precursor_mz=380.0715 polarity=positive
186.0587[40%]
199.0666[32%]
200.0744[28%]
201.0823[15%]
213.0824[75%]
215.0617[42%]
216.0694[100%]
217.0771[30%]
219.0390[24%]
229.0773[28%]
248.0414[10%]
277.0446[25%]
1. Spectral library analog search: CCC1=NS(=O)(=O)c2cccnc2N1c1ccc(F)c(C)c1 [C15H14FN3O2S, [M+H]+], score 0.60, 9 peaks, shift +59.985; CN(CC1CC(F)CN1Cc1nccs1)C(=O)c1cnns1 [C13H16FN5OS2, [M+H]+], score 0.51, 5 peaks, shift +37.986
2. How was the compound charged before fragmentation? [M+H]+
3. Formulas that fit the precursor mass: C16H14FN3O5S (+1.1 ppm), C11H18ClN7O2S2 (-2.6 ppm), C11H21Cl2FN3O4P (+3.0 ppm); 74 CHNOPSFCl formulas within 5 ppm
4. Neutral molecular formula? C16H14FN3O5S
5. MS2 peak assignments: 277.0446 C13H10FN2O2S+, 229.0773 C13H10FN2O+, 215.0617 C12H8FN2O+, 213.0824 C13H10FN2+, 199.0666 C12H8FN2+
6. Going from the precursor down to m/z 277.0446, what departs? C3H5NO3
7. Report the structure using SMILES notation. COC(=O)CN1C(=O)N(c2ccc(C)c(F)c2)c2ncccc2S1(=O)=O
8. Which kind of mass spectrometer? Orbitrap ID-X
9. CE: 60% (normalized)
